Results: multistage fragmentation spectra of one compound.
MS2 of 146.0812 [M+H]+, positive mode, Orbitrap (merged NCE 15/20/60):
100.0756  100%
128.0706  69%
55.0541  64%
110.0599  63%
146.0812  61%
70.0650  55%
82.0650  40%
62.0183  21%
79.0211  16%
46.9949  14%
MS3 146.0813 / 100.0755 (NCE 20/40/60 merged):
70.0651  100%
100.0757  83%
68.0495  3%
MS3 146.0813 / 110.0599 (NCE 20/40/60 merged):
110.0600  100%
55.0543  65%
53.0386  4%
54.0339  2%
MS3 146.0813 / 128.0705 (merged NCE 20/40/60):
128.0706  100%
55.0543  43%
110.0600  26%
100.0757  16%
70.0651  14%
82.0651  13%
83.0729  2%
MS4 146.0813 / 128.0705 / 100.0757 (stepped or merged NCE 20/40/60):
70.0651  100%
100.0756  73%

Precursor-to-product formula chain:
C6H12NO3+, minus CH2O2 gives C5H10NO+
C6H12NO3+, minus H4O2 gives C6H8NO+
C6H12NO3+, minus H2O gives C6H10NO2+, minus CO gives C5H10NO+
{"formula": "C6H11NO3", "smiles": "O=C(O)C1CCCCN1O"}
